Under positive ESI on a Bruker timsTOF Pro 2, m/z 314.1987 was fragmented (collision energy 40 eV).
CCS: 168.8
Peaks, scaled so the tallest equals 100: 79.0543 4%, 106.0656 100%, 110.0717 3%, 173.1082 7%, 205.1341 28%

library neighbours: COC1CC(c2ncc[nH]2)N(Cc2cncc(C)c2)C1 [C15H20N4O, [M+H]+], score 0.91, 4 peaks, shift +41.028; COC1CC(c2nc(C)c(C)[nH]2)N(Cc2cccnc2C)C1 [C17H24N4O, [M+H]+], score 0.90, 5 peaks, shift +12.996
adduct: [M+H]+
formula: C17H23N5O
rdbe: 9
groups: methoxy, tertiary amine, pyridine, pyrrolidine
smiles: COC1CC(c2nnc3n2CCC3)N(Cc2cccnc2C)C1
